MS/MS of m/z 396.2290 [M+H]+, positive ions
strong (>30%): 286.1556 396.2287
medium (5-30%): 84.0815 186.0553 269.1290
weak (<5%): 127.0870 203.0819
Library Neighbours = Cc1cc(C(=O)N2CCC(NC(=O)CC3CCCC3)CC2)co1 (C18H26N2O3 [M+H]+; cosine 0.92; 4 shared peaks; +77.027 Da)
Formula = C23H29N3O3
Fragments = 286.1556 C16H20N3O2+; 269.1290 C16H17N2O2+; 186.0553 C11H8NO2+; 84.0815 C5H10N+
Groups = amide, benzene ring, piperidine
Smiles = Cc1nc(C(=O)N2CCC(NC(=O)CC3CCCC3)CC2)c(-c2ccccc2)o1
Instrument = Bruker timsTOF Pro 2
Collision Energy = 20 eV
Ccs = 201.1
